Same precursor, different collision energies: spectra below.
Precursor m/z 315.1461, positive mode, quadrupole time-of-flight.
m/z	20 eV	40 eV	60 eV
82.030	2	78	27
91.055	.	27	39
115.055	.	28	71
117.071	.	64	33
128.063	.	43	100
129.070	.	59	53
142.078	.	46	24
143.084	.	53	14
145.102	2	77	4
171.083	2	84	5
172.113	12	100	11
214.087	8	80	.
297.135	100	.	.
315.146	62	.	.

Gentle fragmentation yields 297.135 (C16H17N4O2+) as the main ion, while stronger fragmentation makes 128.063 (C10H8+) the main ion.
Adduct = [M+H]+
Fragments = 297.135 C16H17N4O2+, 214.087 C13H12NO2+, 172.113 C12H14N+, 171.083 C12H11O+, 145.102 C11H13+, 143.084 C11H11+, 142.078 C11H10+, 129.070 C10H9+
Formula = C16H18N4O3
Smiles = Cn1nncc1C(=O)NCC1CCCc2ccc(C(=O)O)cc21
